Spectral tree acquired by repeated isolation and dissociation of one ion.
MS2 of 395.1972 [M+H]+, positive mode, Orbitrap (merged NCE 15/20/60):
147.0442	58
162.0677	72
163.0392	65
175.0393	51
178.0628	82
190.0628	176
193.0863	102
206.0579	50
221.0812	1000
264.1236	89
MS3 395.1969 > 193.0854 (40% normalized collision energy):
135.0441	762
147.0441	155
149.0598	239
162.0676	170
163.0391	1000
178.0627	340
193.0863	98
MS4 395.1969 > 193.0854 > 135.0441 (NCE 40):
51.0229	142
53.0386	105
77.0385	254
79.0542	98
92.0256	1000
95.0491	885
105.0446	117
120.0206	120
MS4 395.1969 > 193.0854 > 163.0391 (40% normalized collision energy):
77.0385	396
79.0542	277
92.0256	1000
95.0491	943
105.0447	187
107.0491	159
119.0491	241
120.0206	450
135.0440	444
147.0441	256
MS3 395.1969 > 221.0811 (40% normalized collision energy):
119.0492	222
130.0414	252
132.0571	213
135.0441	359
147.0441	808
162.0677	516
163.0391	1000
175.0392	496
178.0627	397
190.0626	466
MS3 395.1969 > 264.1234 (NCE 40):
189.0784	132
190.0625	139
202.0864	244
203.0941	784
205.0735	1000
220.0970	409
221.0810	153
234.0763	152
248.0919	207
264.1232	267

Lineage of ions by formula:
C23H27N2O4+ -(C12H14N2O)-> C11H13O3+ -(C3H6O)-> C8H7O2+
C23H27N2O4+ -(C12H14N2O)-> C11H13O3+ -(C2H6)-> C9H7O3+
C23H27N2O4+ -(C11H14N2)-> C12H13O4+
C23H27N2O4+ -(C9H9N)-> C14H18NO4+
formula: C23H26N2O4
name: TG4-155
smiles: COc1cc(C=CC(=O)NCCn2c(C)cc3ccccc32)cc(OC)c1OC
